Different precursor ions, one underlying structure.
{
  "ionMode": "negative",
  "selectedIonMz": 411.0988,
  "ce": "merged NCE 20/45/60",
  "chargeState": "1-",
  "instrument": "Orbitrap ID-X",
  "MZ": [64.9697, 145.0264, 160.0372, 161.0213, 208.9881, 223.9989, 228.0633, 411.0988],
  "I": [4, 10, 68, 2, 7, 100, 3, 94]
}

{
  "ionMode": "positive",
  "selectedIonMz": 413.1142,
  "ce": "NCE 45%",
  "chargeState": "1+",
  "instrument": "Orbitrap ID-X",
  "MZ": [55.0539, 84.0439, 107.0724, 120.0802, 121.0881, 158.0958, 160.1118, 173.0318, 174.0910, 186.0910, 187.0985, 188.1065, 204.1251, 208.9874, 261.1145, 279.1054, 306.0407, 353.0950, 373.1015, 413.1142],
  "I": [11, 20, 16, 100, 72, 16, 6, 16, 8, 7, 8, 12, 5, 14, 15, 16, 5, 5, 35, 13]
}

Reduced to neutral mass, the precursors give 412.1061 from 411.0988 as [M-H]-; 412.1069 from 413.1142 as [M+H]+.
Question: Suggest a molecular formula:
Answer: C19H19F3N2O3S
Question: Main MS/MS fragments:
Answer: from the [M-H]- precursor, 145.0264 C7H4F3-; 64.9697 HO2S-
Question: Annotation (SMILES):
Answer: Cc1ccc(N2CC(CNS(=O)(=O)c3cccc(C(F)(F)F)c3)CC2=O)cc1
